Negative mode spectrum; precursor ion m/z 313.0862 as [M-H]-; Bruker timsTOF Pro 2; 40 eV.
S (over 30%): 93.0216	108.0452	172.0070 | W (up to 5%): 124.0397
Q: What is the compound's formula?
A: C13H18N2O5S
Q: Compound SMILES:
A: C1(C)CCCN(S(=O)(=O)c2cncc(OC)c2)C1C(=O)O
